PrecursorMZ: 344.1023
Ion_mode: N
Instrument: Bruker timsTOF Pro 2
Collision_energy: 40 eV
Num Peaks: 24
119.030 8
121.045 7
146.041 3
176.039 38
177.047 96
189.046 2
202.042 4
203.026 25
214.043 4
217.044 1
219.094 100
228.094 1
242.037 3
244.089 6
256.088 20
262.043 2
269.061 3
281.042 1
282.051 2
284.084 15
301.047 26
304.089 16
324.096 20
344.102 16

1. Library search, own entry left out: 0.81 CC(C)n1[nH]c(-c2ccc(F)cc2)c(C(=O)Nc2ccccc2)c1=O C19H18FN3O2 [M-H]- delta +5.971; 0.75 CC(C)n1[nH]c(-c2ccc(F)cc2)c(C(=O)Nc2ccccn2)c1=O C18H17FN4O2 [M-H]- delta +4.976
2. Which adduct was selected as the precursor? [M-H]-
3. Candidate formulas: C9H17F2N5O7 (-0.1 ppm), C15H15F4N3O2 (-1.3 ppm), C18H14F3N3O (+2.0 ppm), C10H21F2N5O2S2 (-2.6 ppm), C11H19F3N3O4P (+8.8 ppm); 74 CHNOPSFCl formulas within 10 ppm
4. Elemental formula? C15H15F4N3O2
5. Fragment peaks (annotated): 256.088 C14H11FN3O-, 219.094 C12H12FN2O-, 203.026 C10H4FN2O2-, 177.047 C9H6FN2O-, 176.039 C9H5FN2O-
6. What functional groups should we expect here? amide, benzene ring, pyrazole, trifluoromethyl, aryl fluoride
7. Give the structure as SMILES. CC(C)n1[nH]c(-c2ccc(F)cc2)c(C(=O)NCC(F)(F)F)c1=O
8. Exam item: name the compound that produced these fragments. 5-(4-fluorophenyl)-3-oxo-2-(propan-2-yl)-N-(2,2,2-trifluoroethyl)-2,3-dihydro-1H-pyrazole-4-carboxamide
